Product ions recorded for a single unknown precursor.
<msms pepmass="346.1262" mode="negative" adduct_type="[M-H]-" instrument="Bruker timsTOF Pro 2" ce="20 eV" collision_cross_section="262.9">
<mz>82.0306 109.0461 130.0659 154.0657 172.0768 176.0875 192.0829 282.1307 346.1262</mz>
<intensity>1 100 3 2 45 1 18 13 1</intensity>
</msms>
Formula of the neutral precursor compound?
C19H19F2NO3
Q: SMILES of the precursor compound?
O=C(O)C(c1ccccc1F)N1CCC(O)(Cc2ccc(F)cc2)C1
